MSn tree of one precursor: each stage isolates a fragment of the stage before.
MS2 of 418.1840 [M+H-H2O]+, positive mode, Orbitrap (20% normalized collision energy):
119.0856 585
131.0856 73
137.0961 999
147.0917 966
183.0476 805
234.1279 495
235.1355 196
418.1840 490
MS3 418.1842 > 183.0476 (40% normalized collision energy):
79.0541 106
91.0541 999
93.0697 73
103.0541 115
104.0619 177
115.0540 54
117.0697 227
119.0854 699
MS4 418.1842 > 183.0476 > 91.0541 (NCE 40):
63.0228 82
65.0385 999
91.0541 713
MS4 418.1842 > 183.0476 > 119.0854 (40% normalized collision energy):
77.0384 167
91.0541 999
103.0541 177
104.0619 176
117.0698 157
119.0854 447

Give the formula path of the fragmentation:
C26H28NO2S+ -(C17H17N)-> C9H11O2S+ -(C2H4O2S)-> C7H7+
C26H28NO2S+ -(C17H17N)-> C9H11O2S+ -(O2S)-> C9H11+
formula: C26H29NO3S
smiles: Cc1cc(C)c(S(=O)(=O)N2CCCC2C(O)(c2ccccc2)c2ccccc2)c(C)c1
